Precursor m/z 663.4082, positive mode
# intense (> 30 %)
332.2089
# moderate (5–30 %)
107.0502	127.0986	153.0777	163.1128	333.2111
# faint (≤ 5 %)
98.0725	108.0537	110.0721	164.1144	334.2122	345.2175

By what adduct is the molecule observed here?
[2M+H]+
Molecular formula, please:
C17H25N5O2
What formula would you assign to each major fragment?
332.2089 C17H26N5O2+; 163.1128 C11H15O+; 127.0986 C5H11N4+
Substructure-indicative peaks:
107.0502 = hydroxybenzyl
Unsaturation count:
8
Putative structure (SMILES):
n1ncn(CC)c1CNC(=O)NCc1ccc(OCC(C)C)cc1
MS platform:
Bruker timsTOF Pro 2
Energy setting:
20/40/60 eV combined
Collision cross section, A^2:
259.8
